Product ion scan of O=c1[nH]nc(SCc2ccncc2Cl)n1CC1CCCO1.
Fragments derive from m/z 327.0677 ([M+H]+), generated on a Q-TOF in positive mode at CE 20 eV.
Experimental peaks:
{127.0189, 77}
{210.0310, 7}
{243.0110, 10} C8H8ClN4OS+
{291.0917, 18} C13H15N4O2S+
{293.0807, 9}
{294.0887, 12}
{309.0572, 5} C13H14ClN4OS+
{327.0686, 100} C13H16ClN4O2S+
CCS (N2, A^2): 167.7
